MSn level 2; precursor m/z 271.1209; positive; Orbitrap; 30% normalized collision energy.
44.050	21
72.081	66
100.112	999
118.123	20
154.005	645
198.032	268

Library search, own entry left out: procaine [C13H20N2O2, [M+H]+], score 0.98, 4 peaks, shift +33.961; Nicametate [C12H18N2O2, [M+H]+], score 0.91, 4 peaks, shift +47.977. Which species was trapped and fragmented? [M+H]+. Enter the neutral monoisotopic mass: 270.1135. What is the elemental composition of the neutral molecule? C13H19ClN2O2. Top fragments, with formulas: 198.032 C9H9ClNO2+; 154.005 C7H5ClNO+; 100.112 C6H14N+; 72.081 C4H10N+. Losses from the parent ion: C4H11N (diethylamine) to 198.032. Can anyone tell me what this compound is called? Chloroprocaine. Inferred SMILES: N(CC)(CC)CCOC(=O)c1ccc(N)cc1Cl.
